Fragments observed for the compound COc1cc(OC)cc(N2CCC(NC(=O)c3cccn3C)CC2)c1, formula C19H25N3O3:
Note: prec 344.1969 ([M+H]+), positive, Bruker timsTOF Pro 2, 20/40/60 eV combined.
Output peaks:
{80.050: 98 <C5H6N+> / 82.065: 23 <C5H8N+> / 108.045: 999 <C6H6NO+> / 138.068: 23 / 156.082: 22 <C11H10N+> / 162.092: 23 <C10H12NO+> / 166.087: 102 <C9H12NO2+> / 171.105: 41 <C12H13N+> / 178.087: 27 <C10H12NO2+> / 192.102: 37 <C11H14NO2+> / 205.110: 25 <C12H15NO2+> / 220.134: 365 <C13H18NO2+> / 263.140: 102 <C14H19N2O3+> / 344.198: 660 <C19H26N3O3+>}
